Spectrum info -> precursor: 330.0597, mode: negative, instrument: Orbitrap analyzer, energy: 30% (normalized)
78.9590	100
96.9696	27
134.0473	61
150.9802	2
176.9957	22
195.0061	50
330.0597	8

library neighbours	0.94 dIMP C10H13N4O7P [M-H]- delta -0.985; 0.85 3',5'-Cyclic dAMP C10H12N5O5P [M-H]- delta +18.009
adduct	[M-H]-
candidate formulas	C15H16F3NS2 (-2.0 ppm), C10H14N5O6P (-3.6 ppm), C14H16Cl2FN3O (+4.6 ppm); 38 CHNOPSFCl formulas within 5 ppm
formula	C10H14N5O6P
rdbe	7
np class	Carbohydrates; Nucleosides; Purine nucleos(t)ides
groups	alcohol, phosphate, imidazole, pyrimidine
smiles	Nc1ncnc2c1ncn2C1CC(O)C(COP(=O)(O)O)O1
main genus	Homo
